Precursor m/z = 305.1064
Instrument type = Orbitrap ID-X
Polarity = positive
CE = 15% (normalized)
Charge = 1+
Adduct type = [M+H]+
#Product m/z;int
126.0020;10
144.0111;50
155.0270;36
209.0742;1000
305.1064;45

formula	C14H16N4O2S
smiles	Cc1nc(C(=O)N2CCCC(Oc3cnccn3)C2)cs1
